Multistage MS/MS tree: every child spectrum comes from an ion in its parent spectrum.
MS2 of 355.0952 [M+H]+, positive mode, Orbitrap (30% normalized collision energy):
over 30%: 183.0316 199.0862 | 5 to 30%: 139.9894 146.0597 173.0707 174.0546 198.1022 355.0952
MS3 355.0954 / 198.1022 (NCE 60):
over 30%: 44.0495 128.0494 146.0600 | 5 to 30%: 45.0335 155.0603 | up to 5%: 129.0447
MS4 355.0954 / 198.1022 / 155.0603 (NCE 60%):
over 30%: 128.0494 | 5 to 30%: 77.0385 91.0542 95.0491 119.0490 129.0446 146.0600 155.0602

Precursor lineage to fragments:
C18H16ClN4O2+, minus C6H4ClNO2 gives C12H12N3+, minus C2H5N gives C10H7N2+
formula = C18H15ClN4O2
smiles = O=C(NCCNC(=O)c1cccnc1Cl)c1ccc2ccccc2n1
